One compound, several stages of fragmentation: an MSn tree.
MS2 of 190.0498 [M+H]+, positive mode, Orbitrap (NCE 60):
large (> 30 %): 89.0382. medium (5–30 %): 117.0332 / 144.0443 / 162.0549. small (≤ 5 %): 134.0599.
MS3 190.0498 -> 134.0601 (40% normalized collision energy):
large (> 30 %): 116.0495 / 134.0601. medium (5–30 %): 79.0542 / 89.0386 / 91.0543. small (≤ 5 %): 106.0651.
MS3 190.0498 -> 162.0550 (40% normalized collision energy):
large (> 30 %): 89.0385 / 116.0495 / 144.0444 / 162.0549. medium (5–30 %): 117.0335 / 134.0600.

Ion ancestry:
C10H8NO3+ -(C2O2)-> C8H8NO+
C10H8NO3+ -(CO)-> C9H8NO2+
1. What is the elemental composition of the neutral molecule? C10H7NO3
2. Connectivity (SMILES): c1(C(=O)O)cc2ccccc2c(=O)[nH]1
